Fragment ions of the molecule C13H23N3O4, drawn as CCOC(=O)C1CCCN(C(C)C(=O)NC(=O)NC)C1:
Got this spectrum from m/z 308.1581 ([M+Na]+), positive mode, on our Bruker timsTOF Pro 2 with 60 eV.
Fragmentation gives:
strong (>30%): 110.096 [C7H12N+] 156.102 [C8H14NO2+]
medium (5-30%): 84.083 138.092 [C8H12NO+] 184.134 [C10H18NO2+]
weak (<5%): 71.049 [C4H7O+] 77.038 [C6H5+] 99.045 [C5H7O2+] 105.032 [C5H6NaO+] 138.087
